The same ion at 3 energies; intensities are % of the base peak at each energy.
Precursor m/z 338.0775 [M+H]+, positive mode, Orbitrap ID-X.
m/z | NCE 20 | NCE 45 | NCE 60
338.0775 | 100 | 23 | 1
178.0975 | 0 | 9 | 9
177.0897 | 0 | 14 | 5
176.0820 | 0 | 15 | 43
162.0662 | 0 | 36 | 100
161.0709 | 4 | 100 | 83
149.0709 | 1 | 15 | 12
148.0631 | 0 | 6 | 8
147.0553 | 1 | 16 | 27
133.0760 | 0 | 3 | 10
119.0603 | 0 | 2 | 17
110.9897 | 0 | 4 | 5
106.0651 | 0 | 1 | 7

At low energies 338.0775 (C12H15F3N3O3S+) dominates the spectrum; 162.0662 (C8H8N3O+) does so at high energies.
{"fragments": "177.0897 C9H11N3O+; 176.0820 C9H10N3O+; 162.0662 C8H8N3O+; 161.0709 C9H9N2O+; 149.0709 C8H9N2O+; 147.0553 C8H7N2O+; 119.0603 C7H7N2+", "formula": "C12H14F3N3O3S", "smiles": "Cn1nccc1-c1ccc(CNS(=O)(=O)CCC(F)(F)F)o1"}
